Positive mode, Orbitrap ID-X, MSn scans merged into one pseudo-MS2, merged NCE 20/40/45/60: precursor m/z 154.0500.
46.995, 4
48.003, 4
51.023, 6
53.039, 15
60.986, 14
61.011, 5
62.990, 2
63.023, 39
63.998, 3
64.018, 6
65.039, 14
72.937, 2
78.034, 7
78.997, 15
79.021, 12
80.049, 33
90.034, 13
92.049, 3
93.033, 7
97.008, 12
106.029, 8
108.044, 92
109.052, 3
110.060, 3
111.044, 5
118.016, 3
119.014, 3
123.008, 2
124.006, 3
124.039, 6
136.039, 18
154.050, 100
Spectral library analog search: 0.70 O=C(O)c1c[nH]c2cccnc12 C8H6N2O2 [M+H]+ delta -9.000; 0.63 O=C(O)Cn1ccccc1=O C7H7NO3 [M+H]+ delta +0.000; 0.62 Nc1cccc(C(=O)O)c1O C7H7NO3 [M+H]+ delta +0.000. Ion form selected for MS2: [M+H]+. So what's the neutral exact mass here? 153.0426. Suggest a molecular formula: C7H7NO3. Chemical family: Benzoic acids and derivatives. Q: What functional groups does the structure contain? carboxylic acid; phenol; aniline nitrogen; benzene ring. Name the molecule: 3-Amino-4-hydroxybenzoic acid. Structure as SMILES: OC(=O)c1ccc(O)c(N)c1. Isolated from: Streptomyces griseus.
